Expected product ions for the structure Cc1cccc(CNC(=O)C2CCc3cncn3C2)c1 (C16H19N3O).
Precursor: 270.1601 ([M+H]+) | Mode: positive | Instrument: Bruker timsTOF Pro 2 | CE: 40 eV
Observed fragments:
105.070   999 (C8H9+)
137.071   158 (C7H9N2O+)
121.076   93 (C7H9N2+)
109.076   93 (C6H9N2+)
270.161   82 (C16H20N3O+)
81.045   74 (C4H5N2+)
149.072   57 (C8H9N2O+)
79.055   52 (C6H7+)
77.039   48 (C6H5+)
103.055   43 (C8H7+)
94.065   27 (C6H8N+)
